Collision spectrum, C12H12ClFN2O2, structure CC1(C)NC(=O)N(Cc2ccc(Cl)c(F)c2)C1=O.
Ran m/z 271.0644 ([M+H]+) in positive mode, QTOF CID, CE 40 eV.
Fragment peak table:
major, > 30 % at m/z 143.006.
moderate, 5–30 % at m/z 107.029 84.044.
minor, ≤ 5 % at m/z 116.991 113.070 108.037 70.065.
CCS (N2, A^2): 157.3
